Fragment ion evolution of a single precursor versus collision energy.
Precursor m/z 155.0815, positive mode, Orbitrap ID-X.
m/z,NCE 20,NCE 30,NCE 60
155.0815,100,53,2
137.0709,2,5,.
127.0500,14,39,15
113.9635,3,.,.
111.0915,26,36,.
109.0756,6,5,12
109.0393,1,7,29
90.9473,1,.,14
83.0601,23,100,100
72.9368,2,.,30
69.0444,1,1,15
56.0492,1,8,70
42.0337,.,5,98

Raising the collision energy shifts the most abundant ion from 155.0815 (C7H11N2O2+) to 83.0601 (C4H7N2+).
adduct: [M+H]+
fragments: 127.0500 C5H7N2O2+, 111.0915 C6H11N2+, 109.0756 C6H9N2+, 109.0393 C5H5N2O+, 83.0601 C4H7N2+, 69.0444 C3H5N2+
formula: C7H10N2O2
smiles: CCn1ncc(C(=O)O)c1C
